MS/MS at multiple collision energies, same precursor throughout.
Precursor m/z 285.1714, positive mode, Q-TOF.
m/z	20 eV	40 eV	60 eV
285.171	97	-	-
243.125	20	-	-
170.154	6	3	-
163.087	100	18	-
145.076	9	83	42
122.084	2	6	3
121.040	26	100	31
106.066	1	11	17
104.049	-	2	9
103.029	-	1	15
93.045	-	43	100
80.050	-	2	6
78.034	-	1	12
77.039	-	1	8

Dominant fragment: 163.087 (C9H11N2O+) at low energy, 93.045 (C5H5N2+) at high energy.
Question: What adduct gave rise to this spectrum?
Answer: [M+H]+
Question: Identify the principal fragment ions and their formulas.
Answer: 243.125 C13H15N4O+, 163.087 C9H11N2O+, 145.076 C9H9N2+, 121.040 C6H5N2O+, 106.066 C7H8N+, 103.029 C6H3N2+, 93.045 C5H5N2+, 78.034 C5H4N+
Question: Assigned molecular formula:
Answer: C16H20N4O
Question: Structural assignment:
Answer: CC(C)Nc1ncccc1C(=O)NC(C)c1ccncc1
